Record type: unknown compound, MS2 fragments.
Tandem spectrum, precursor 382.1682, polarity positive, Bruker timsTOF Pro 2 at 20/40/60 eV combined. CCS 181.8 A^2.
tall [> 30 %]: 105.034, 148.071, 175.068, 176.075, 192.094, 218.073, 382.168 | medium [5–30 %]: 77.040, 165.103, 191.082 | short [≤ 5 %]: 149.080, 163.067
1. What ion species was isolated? [M+H]+
2. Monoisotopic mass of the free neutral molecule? 381.1601
3. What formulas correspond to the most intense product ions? 218.073 C11H9FN3O+, 192.094 C10H11FN3+, 176.075 C10H9FN2+
4. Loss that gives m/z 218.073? C9H12N2O
5. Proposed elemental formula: C20H20FN5O2
6. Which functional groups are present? amide, urea, benzene ring, imidazole, aryl fluoride
7. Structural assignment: O=C(NCCNC(=O)c1ccccc1)NCc1ccc(-n2ccnc2)c(F)c1
